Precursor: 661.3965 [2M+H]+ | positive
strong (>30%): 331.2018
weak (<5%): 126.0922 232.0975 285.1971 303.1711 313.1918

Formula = C19H26N2O3
Name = 1-hydroxy-N-[2-methyl-4-(4-methylpiperidine-1-carbonyl)phenyl]cyclobutane-1-carboxamide
Smiles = Cc1cc(C(=O)N2CCC(C)CC2)ccc1NC(=O)C1(O)CCC1
Instrument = Bruker timsTOF Pro 2
Collision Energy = stepped 20/40/60 eV
Ccs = 260.0
